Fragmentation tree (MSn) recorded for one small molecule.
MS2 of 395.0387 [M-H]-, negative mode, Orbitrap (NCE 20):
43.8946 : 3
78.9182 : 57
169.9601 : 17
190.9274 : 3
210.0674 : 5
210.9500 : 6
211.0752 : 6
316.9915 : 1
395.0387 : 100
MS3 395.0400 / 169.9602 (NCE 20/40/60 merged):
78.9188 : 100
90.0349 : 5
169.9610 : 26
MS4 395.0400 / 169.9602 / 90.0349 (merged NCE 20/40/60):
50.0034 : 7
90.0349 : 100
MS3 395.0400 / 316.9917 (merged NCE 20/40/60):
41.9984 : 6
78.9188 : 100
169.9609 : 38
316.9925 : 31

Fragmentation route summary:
C20H16BrN2O2-, minus C14H11NO2 gives C6H5BrN-, minus BrH gives C6H4N-
C20H16BrN2O2-, minus C6H6 gives C14H10BrN2O2-
Which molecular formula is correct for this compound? C20H17BrN2O2. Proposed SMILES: c1ccc(C(O)(C(=O)NNc2ccccc2Br)c2ccccc2)cc1.
